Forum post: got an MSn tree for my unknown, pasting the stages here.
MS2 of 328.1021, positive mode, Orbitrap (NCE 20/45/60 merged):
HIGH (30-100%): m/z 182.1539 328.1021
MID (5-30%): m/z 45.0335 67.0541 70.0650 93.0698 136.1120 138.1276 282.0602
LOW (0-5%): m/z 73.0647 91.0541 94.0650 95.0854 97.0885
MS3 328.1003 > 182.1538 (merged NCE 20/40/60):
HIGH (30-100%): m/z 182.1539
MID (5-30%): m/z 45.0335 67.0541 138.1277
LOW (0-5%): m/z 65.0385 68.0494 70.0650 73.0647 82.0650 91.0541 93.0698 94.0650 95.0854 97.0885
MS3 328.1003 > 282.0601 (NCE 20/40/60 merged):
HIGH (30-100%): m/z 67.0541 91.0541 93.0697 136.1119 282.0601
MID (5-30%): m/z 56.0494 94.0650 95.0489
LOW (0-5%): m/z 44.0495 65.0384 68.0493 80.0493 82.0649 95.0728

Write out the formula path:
C14H23BrN3O+ -(C3H3BrN2)-> C11H20NO+
C14H23BrN3O+ -(C2H6O)-> C12H17BrN3+
Adduct: [M+H]+
Formula: C14H22BrN3O
Smiles: CCOCCN1C2CCC1CC(n1cc(Br)cn1)C2
